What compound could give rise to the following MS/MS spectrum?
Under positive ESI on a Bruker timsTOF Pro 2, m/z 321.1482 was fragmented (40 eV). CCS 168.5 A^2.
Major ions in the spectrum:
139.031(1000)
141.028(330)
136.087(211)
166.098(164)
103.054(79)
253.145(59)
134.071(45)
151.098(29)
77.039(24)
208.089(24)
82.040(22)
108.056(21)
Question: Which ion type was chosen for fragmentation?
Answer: [M+H]+
Question: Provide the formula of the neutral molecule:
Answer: C16H21ClN4O
Question: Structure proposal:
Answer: COCc1nc2n(n1)CCCC2NCc1ccc(C)c(Cl)c1
